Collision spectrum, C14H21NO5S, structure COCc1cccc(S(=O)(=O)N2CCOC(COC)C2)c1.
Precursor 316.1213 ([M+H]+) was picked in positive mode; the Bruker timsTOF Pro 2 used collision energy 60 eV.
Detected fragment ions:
strong	91.055 [C7H7+], 89.039 [C7H5+]
medium	98.061 [C5H8NO+], 77.040 [C6H5+]
weak	121.066 [C8H9O+], 100.076 [C5H10NO+]
